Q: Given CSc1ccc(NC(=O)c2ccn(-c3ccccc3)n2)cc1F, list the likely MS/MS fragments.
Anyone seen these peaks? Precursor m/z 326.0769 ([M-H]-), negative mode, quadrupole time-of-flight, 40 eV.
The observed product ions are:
- dominant [30-100%]: 143.0622 167.9925 [C7H3FNOS-] 311.0536 [C16H10FN3OS-]
- intermediate [5-30%]: 92.0506 [C6H6N-]
- minor [0-5%]: 116.0511 139.9977 [C6H3FNS-]
CCS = 184.1
